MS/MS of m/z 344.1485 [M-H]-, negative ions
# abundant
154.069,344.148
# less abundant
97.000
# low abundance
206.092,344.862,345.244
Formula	C15H27N3O2S2
Smiles	CC1CCCCN1S(=O)(=O)NCCc1nc(C(C)(C)C)cs1
Instrument	Bruker timsTOF Pro 2
Collision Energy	20/40/60 eV combined
Ccs	190.2
